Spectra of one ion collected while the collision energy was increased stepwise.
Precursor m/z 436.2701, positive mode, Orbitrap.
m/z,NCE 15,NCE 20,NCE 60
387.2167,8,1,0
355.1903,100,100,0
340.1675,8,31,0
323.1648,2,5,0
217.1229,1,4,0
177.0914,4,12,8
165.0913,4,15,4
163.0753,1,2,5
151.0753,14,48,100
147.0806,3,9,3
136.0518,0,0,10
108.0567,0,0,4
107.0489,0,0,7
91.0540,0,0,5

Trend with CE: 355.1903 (C22H27O4+) dominant early, 151.0753 (C9H11O2+) dominant late.
1. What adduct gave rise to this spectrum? [M+NH4]+
2. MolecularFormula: C24H34O6
3. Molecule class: Dibenzylbutane lignans
4. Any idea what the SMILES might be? COCC(Cc1ccc(OC)c(OC)c1)C(COC)Cc1ccc(OC)c(OC)c1
5. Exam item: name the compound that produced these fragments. Phyllanthin
6. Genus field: Phyllanthus
